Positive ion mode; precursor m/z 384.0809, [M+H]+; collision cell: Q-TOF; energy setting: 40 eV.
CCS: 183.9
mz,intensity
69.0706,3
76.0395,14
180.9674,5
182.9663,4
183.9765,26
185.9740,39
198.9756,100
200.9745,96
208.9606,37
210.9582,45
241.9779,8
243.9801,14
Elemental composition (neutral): C17H22BrNO4
Which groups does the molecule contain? ester, amide, methoxy, benzene ring, aryl bromide
Compound: methyl 3-(3-bromophenyl)-3-[2-(cyclopentyloxy)acetamido]propanoate
Structure, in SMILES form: COC(=O)CC(NC(=O)COC1CCCC1)c1cccc(Br)c1
